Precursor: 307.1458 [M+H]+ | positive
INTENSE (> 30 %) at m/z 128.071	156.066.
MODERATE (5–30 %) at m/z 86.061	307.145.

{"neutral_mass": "306.1380", "formula": "C16H19FN2O3", "fragments": "156.066 C7H10NO3+, 128.071 C6H10NO2+, 86.061 C4H8NO+", "smiles": "CC(=O)N1CCOCC1C(=O)Nc1ccc(C2CC2)c(F)c1", "instrument": "Bruker timsTOF Pro 2", "collision_energy": "20 eV", "ccs": "165.8"}
